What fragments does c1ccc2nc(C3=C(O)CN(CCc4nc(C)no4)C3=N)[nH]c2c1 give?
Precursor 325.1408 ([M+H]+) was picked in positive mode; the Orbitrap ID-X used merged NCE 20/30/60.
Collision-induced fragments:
55.018 (13, C3H3O+), 111.055 (17, C5H7N2O+), 131.060 (2, C8H7N2+), 143.060 (3, C9H7N2+), 145.076 (4, C9H9N2+), 156.055 (2, C9H6N3+), 158.071 (29, C9H8N3+), 168.076 (2), 170.071 (68, C10H8N3+), 187.098 (2, C10H11N4+), 198.066 (8, C11H8N3O+), 215.092 (90, C11H11N4O+), 227.092 (21, C12H11N4O+), 269.103 (5), 325.141 (100, C16H17N6O2+)
